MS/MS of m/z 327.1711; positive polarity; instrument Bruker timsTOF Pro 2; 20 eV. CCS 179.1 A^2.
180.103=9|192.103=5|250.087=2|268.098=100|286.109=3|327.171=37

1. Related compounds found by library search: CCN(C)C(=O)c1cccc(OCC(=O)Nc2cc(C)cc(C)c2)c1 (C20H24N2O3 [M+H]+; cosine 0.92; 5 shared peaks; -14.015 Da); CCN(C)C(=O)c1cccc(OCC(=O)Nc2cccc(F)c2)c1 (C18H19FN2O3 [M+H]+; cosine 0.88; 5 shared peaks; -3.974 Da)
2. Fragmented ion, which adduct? [M+H]+
3. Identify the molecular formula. C19H22N2O3
4. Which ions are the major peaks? 268.098 C16H14NO3+; 192.103 C11H14NO2+; 180.103 C10H14NO2+
5. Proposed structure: CCN(C)C(=O)c1cccc(OCC(=O)Nc2ccc(C)cc2)c1
